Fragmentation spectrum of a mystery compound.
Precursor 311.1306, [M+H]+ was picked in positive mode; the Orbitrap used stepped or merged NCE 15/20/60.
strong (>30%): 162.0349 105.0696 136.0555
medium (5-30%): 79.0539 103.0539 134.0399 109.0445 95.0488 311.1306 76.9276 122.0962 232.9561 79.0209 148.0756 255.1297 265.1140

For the [M+H]+ case the neutral comes to 311.1306 - 1.0073 = 310.1233 Da.
18 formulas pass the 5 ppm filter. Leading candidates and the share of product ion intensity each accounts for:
C17H15FN4O +1.1 ppm, 94%
C16H22O4S -1.8 ppm, 86%
C14H16F2N4O2 -2.6 ppm, 94%
C15H20FN2O2P -4.3 ppm, 91%
C16H20ClFN2O -4.8 ppm, 91%
Tie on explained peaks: C17H15FN4O vs C14H16F2N4O2. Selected C17H15FN4O at +1.1 ppm, RDBE 12.
Reading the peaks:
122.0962 C8H12N+, loss of C9H4FN3O
109.0445 C7H6F+, loss of C10H10N4O; fluorobenzyl
105.0696 C8H9+, loss of C9H7FN4O
103.0539 C8H7+, loss of C9H9FN4O
79.0539 C6H7+, loss of C11H9FN4O
Answer: 1-(3-fluorophenyl)-N-(2-phenylethyl)-1H-1,2,3-triazole-4-carboxamide; C17H15FN4O; O=C(NCCc1ccccc1)c1cn(-c2cccc(F)c2)nn1
